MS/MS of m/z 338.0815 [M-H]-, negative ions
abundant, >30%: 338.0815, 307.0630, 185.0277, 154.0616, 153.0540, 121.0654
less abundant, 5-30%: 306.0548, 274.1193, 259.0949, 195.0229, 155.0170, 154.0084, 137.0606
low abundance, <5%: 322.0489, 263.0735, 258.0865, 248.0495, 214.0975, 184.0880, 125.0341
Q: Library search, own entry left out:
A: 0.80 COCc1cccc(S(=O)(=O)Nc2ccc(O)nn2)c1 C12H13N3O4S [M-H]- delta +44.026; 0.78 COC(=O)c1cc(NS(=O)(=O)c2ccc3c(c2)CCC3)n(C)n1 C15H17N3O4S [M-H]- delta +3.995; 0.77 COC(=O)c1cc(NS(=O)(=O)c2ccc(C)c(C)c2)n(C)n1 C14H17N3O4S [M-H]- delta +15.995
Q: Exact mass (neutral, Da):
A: 339.0889
Q: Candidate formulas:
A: C14H17N3O5S (-0.3 ppm), C10H20ClF2NO7 (-2.5 ppm), C23H11F2N (+8.3 ppm); 86 CHNOPSFCl formulas within 10 ppm
Q: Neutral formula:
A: C14H17N3O5S
Q: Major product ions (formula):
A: 307.0630 C13H13N3O4S-; 306.0548 C13H12N3O4S-; 185.0277 C8H9O3S-; 154.0616 C6H8N3O2-; 121.0654 C8H9O-
Q: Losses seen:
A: CH4O (methanol) to 306.0548
Q: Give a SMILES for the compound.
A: COCc1cccc(S(=O)(=O)Nc2cc(C(=O)OC)nn2C)c1
Q: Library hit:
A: methyl 5-[3-(methoxymethyl)benzenesulfonamido]-1-methyl-1H-pyrazole-3-carboxylate
Q: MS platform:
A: Bruker timsTOF Pro 2
Q: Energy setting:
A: 40 eV
Q: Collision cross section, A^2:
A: 188.9
